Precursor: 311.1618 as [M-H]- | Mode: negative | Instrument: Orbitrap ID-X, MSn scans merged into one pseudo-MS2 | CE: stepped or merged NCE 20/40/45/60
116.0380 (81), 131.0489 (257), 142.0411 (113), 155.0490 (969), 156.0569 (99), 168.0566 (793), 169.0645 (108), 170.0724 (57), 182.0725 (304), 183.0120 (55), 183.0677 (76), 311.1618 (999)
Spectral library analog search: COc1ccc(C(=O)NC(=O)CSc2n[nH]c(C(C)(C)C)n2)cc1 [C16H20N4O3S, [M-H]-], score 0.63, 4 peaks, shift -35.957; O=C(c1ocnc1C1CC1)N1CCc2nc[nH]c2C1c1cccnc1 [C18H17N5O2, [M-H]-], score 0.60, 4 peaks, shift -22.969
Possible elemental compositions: C12H25FN2O6 (-1.9 ppm), C13H26F2N2O2S (+2.5 ppm), C16H20N6O (-2.5 ppm), C18H29ClS (+3.9 ppm); 16 CHNOPSFCl formulas within 5 ppm
What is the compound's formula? C16H20N6O
Annotated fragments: 183.0677 C10H7N4-, 131.0489 C7H5N3-, 116.0380 C7H4N2-
Annotated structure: CC1CN(Cc2cn(-c3ccc4nc[nH]c4c3)nn2)CC(C)O1
